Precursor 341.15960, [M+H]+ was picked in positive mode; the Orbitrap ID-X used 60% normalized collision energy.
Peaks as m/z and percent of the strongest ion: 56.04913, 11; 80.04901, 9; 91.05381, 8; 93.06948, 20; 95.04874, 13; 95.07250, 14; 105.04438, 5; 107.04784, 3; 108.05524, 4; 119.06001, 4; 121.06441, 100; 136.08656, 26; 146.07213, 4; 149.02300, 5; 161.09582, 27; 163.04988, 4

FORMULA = C18H20N4O3
PRECURSOR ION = C18H21N4O3+
GROUPS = amide; benzene ring
SMILES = CCn1cccc1-c1noc(CNC(=O)C(C)Oc2ccccc2)n1
